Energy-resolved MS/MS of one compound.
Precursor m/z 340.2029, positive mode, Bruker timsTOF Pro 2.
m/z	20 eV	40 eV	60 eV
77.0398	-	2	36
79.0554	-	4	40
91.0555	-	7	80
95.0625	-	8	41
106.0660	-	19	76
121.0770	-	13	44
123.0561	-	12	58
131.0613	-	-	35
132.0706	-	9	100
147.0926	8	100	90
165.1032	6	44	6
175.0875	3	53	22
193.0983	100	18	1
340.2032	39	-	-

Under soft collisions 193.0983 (C10H13N2O2+) leads; under hard collisions 132.0706 (C8H8N2+) leads.
{"adduct": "[M+H]+", "fragments": "193.0983 C10H13N2O2+, 175.0875 C10H11N2O+, 165.1032 C9H13N2O+, 147.0926 C9H11N2+, 132.0706 C8H8N2+, 131.0613 C8H7N2+, 123.0561 C6H7N2O+, 121.0770 C7H9N2+", "formula": "C20H25N3O2", "smiles": "CC1c2ccccc2CCN1C(=O)c1cn(C)nc1C1CCOCC1"}
